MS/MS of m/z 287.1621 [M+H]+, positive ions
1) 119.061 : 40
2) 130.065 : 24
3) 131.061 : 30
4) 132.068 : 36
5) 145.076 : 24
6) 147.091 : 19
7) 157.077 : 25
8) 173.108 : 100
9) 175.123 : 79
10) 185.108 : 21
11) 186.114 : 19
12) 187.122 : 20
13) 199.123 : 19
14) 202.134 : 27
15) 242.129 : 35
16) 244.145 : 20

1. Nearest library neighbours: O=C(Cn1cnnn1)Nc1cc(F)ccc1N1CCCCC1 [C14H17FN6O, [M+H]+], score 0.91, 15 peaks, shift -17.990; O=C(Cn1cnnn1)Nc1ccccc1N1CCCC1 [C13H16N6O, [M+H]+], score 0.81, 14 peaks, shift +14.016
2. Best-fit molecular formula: C14H18N6O
3. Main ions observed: 175.123 C11H15N2+; 173.108 C11H13N2+; 132.068 C8H8N2+; 131.061 C8H7N2+; 119.061 C7H7N2+
4. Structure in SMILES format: O=C(Cn1cnnn1)Nc1ccccc1N1CCCCC1
5. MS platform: Bruker timsTOF Pro 2
6. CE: 20/40/60 eV combined
7. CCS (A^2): 164.1
